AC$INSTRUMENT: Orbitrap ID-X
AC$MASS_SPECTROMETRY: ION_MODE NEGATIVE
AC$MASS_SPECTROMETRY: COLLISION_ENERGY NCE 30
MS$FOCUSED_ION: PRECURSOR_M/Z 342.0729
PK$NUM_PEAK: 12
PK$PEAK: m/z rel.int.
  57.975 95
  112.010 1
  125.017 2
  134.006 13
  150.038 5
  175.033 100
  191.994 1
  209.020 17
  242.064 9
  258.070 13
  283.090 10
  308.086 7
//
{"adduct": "[M-H]-", "formula": "C17H17N3OS2", "smiles": "CC1=C(C(=O)Nc2ccccc2C)C(c2cccs2)NC(=S)N1"}
